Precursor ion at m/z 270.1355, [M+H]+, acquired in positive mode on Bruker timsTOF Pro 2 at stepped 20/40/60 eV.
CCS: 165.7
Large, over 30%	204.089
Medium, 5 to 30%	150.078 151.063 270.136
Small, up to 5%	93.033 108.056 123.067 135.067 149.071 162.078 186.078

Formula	C14H15N5O
Groups	aniline nitrogen; pyrimidine
Smiles	Cc1ncc(-c2noc(C3CC4C=CC3C4)n2)c(N)n1
